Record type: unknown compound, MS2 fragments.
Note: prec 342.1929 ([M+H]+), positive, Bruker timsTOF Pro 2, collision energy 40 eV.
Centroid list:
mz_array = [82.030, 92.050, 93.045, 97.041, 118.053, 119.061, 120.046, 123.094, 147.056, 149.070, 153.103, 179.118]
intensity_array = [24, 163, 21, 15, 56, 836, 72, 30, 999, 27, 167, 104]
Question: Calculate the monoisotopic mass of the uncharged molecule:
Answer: 341.1852
Question: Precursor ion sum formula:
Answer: C18H24N5O2+
Question: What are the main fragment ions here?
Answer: 179.118 C10H15N2O+; 153.103 C8H13N2O+; 147.056 C8H7N2O+; 119.061 C7H7N2+; 92.050 C6H6N+
Question: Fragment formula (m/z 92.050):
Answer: C6H6N+
Question: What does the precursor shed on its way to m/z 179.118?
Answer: C8H9N3O
Question: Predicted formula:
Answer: C18H23N5O2
Question: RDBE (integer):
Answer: 10
Question: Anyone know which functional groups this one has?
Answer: amide, piperidine, pyrimidine
Question: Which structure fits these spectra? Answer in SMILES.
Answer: CCc1nnc(C2CCCN(C(=O)c3cnc(C4CC4)nc3)C2C)o1
